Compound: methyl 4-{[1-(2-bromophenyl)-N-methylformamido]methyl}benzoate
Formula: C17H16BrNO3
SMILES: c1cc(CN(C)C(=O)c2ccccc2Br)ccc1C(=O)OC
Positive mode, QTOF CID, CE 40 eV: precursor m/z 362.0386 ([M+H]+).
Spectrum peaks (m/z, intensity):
m/z | 91.0550 | 118.0425 | 121.0653 | 149.0602 | 182.9451 | 195.9762
INTENSITY | 4 | 3 | 91 | 100 | 12 | 13
label | C7H7+ | C8H6O+ | C8H9O+ | C9H9O2+ | C7H4BrO+ | C8H7BrN+
CCS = 175.7
